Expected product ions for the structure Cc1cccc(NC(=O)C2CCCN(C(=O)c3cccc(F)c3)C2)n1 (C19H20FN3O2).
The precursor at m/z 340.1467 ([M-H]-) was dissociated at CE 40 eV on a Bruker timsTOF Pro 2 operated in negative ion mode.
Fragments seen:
# mz, norm. int., Annotation
95.0281, 4, 
95.0300, 3, C6H4F-
107.0612, 100, C6H7N2-
164.0502, 16, 
164.0549, 10, 
189.1012, 3, 
189.1066, 3, 
Collision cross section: 182.1
